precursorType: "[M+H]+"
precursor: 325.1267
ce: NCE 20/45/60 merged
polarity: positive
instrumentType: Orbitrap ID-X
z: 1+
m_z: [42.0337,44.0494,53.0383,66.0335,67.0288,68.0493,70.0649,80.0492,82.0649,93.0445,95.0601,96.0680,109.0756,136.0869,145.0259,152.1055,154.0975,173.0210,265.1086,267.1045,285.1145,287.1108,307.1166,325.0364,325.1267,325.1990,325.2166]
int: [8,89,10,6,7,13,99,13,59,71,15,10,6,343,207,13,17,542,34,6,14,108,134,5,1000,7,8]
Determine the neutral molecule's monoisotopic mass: 324.1198. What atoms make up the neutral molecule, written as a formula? C15H15F3N4O. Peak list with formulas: 307.1166 C15H14F3N4+, 287.1108 C15H13F2N4+, 173.0210 C8H4F3O+, 145.0259 C7H4F3+, 136.0869 C7H10N3+. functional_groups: amide, benzene ring, pyrimidine, trifluoromethyl. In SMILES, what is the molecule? CN(C)c1ccnc(CNC(=O)c2ccccc2C(F)(F)F)n1.
